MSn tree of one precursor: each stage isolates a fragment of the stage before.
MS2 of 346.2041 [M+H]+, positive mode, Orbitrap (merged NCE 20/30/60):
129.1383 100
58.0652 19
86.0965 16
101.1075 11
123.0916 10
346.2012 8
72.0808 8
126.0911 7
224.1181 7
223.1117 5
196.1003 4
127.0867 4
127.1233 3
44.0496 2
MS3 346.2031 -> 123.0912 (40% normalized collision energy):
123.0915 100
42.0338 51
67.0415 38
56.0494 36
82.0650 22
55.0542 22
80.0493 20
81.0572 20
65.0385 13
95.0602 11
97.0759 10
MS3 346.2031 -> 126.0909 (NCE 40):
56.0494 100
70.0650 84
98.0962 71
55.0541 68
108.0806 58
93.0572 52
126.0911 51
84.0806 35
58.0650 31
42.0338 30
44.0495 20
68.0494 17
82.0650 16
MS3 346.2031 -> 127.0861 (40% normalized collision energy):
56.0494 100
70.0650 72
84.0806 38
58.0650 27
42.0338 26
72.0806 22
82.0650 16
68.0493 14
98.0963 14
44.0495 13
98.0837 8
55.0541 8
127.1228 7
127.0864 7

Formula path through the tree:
C18H25FN5O+ -(C11H14FN3O)-> C7H11N2+
C18H25FN5O+ -(C11H13FN4)-> C7H12NO+
C18H25FN5O+ -(C12H14FN3)-> C6H11N2O+
1. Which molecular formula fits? C18H24FN5O
2. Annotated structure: CCN1CCCN(C(=O)Nc2cnn(-c3ccccc3F)c2C)CC1
